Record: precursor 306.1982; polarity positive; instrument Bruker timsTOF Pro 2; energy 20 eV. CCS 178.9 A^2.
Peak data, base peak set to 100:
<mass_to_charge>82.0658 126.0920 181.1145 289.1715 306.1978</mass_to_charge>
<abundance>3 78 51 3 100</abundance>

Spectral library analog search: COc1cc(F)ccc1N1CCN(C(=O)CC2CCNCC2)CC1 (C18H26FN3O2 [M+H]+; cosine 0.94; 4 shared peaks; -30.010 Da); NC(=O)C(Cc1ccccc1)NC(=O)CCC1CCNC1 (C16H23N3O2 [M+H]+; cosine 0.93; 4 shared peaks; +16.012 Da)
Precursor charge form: [M+H]+
How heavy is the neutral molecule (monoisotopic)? 305.1903
Provide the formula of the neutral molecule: C17H24FN3O
Major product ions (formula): 289.1715 C17H22FN2O+; 181.1145 C10H14FN2+; 126.0920 C7H12NO+; 82.0658 C5H8N+
Proposed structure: O=C(CC1CCNCC1)N1CCN(c2ccccc2F)CC1
